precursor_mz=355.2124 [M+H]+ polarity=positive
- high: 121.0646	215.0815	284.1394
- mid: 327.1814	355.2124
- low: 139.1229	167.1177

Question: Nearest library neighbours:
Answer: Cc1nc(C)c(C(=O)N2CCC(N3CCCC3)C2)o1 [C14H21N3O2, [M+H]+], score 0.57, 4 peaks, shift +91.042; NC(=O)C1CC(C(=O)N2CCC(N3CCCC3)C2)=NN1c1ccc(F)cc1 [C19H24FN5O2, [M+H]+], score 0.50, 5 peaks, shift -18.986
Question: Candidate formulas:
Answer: C17H30ClF3N2 (+0.5 ppm), C16H31FO7 (-0.7 ppm), C20H26N4O2 (-1.3 ppm), C13H26N10S (-3.2 ppm); 20 CHNOPSFCl formulas within 5 ppm
Question: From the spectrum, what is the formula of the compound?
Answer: C20H26N4O2
Question: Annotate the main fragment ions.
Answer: 327.1814 C18H23N4O2+; 284.1394 C16H18N3O2+; 215.0815 C12H11N2O2+; 167.1177 C9H15N2O+; 121.0646 C8H9O+
Question: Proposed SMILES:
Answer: COc1ccc(Cn2cc(C(=O)N3CCC(N4CCCC4)C3)cn2)cc1
Question: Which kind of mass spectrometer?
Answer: Orbitrap ID-X
Question: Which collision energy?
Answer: 30% (normalized)
